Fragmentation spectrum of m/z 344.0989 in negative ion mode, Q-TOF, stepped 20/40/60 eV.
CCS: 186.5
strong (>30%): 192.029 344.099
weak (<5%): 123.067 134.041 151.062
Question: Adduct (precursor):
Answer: [M-H]-
Question: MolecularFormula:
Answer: C16H16FN5OS
Question: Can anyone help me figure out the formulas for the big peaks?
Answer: 192.029 C10H7FNS-
Question: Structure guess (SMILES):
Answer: CCn1cnnc1CNC(=O)c1cnc(Cc2ccc(F)cc2)s1
Question: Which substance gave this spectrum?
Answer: N-[(4-ethyl-4H-1,2,4-triazol-3-yl)methyl]-2-[(4-fluorophenyl)methyl]-1,3-thiazole-5-carboxamide
